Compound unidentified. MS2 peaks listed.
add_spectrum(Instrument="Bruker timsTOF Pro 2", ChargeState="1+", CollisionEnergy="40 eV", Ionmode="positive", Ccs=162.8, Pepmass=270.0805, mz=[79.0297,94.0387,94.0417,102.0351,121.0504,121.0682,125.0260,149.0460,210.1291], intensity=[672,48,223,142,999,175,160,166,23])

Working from [M+H]+: M = 270.0805 - 1.0073 = 269.0732 Da.
23 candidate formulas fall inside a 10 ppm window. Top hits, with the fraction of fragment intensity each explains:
C10H9F2N5O2 +2.9 ppm, 99%
C8H14F2N3O3P -3.2 ppm, 99%
C10H12FN5OS -5.3 ppm, 99%
Rather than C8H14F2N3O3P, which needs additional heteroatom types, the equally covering C10H9F2N5O2 is selected (+2.9 ppm, RDBE 8).
Subformula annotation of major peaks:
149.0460 C6H5N4O+, loss of C4H5F2NO
121.0504 C5H5N4+, loss of C5H5F2NO2
102.0351 C4H5FNO+, loss of C6H5FN4O
Fragment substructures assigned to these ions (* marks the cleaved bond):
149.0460 *c1nc(-c2cnccn2)no1
Formula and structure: C10H9F2N5O2; CC(F)(F)CNC(=O)c1nc(-c2cnccn2)no1
